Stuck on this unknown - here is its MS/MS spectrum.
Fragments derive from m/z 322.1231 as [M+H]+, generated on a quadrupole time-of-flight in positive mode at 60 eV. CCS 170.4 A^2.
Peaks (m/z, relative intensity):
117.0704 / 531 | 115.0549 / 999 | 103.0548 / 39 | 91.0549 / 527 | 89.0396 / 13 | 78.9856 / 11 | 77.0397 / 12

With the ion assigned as [M+H]+, the free molecule has mass 322.1231 - 1.0073 = 321.1158.
Formula: C15H19N3O3S, +3.5 ppm, RDBE 8 (one of 53 candidates at 10 ppm).
Fragment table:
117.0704 C9H9+, loss of C6H11N3O3S
115.0549 C9H7+, loss of C6H13N3O3S
103.0548 C8H7+, loss of C7H13N3O3S
91.0549 C7H7+, loss of C8H13N3O3S
Candidate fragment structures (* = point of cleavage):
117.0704 *C1(c2ccccc2)CC1
115.0549 *C1(c2ccccc2)CC1
Record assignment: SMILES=CC(C)(NS(C)(=O)=O)c1noc(C2(c3ccccc3)CC2)n1; formula=C15H19N3O3S
